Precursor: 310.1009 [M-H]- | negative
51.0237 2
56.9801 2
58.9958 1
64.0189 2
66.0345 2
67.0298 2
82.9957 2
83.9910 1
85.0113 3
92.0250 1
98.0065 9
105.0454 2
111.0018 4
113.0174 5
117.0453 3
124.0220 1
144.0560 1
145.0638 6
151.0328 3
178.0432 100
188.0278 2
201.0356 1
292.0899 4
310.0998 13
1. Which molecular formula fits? C17H17N3OS
2. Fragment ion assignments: 292.0899 C17H14N3S-, 178.0432 C8H8N3S-
3. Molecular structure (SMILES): [nH]1nccc1-c1cc(NC(=O)CCc2ccccc2)c(C)s1
4. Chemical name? N-[2-METHYL-5-(1H-PYRAZOL-5-YL)THIOPHEN-3-YL]-3-PHENYLPROPANAMIDE
5. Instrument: Orbitrap ID-X, MSn scans merged into one pseudo-MS2
6. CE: stepped or merged NCE 20/30/40/60
